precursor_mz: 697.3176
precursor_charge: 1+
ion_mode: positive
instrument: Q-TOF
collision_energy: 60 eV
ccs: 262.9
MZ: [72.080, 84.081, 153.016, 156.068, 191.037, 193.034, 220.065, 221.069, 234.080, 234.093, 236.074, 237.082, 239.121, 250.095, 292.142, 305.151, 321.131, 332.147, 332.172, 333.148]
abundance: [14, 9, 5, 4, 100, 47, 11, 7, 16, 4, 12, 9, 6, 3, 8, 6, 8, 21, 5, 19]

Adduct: [2M+Na]+
Neutral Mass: 337.1651
Fragments: 292.142 C16H19N3NaO+; 250.095 C13H13N3NaO+; 221.069 C12H10N2NaO+; 84.081 C5H10N+; 72.080 C4H10N+
Diagnostic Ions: 84.081 = tetrahydropyridinium (piperidine type)
Formula: C17H19N7O
Smiles: O=C(c1ccc(-n2cnnn2)cc1)N1CCCCC1Cn1cccn1
Name: 2-[(1H-pyrazol-1-yl)methyl]-1-[4-(1H-1,2,3,4-tetrazol-1-yl)benzoyl]piperidine
